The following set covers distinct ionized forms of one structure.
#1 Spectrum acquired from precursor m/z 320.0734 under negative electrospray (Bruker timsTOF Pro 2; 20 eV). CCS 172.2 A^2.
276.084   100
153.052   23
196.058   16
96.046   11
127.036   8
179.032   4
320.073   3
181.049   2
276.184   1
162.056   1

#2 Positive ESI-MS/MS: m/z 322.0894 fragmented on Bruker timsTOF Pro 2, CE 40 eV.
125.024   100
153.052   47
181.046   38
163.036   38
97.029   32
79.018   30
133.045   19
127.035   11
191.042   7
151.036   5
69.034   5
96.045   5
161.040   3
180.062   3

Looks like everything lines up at 321.0807 from 320.0734 as [M-H]-, 321.0821 from 322.0894 as [M+H]+ neutral.
{"formula": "C16H13F2NO4", "fragments": "from the [M-H]- precursor, 276.084 C15H12F2NO2-; 196.058 C10H8F2NO-; 153.052 C9H7F2-; 127.036 C7H5F2-; 96.046 C5H6NO-", "smiles": "O=C(O)c1ccc(CNC(=O)C2CC2c2ccc(F)c(F)c2)o1", "name": "5-({[2-(3,4-difluorophenyl)cyclopropyl]formamido}methyl)furan-2-carboxylic acid"}
